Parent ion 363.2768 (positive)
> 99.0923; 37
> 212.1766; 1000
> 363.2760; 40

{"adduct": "[M+H]+", "candidate_formulas": "C17H35FN4O3 (+0.6 ppm), C13H34N10S (+1.8 ppm), C20H34N4O2 (+3.7 ppm), C15H32F2N8 (-6.3 ppm); 12 CHNOPSFCl formulas within 10 ppm", "formula": "C20H34N4O2", "fragments": "212.1766 C11H22N3O+, 99.0923 C5H11N2+", "smiles": "O=C(CN1CCN(C(=O)NCCC2=CCCCC2)CC1)N1CCCCC1", "instrument": "Bruker timsTOF Pro 2", "collision_energy": "20 eV"}
